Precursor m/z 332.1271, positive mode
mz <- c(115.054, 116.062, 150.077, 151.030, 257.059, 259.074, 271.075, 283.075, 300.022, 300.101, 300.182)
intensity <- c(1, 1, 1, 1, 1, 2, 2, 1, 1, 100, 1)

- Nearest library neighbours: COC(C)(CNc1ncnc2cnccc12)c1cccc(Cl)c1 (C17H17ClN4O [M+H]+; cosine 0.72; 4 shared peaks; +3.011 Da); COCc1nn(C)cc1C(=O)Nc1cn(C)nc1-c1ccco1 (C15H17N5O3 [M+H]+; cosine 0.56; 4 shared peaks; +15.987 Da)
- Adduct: [M+H]+
- Which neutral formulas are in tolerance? C16H18ClN5O (-0.5 ppm), C21H17NO3 (-3.1 ppm), C12H19FN5O3P (-3.4 ppm), C14H22NO6P (+4.1 ppm); 29 CHNOPSFCl formulas within 5 ppm
- Top-ranked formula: C16H18ClN5O
- Formula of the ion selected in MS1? C16H19ClN5O+
- Annotated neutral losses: CH4O (methanol) to 300.101
- What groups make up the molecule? methoxy, benzene ring, pyrazole, pyrimidine, aryl chloride
- Structure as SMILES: c1(Cl)cccc(C(C)(CNc2ncnc3c2cnn3C)OC)c1
- Instrument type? Orbitrap ID-X
- Which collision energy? NCE 30
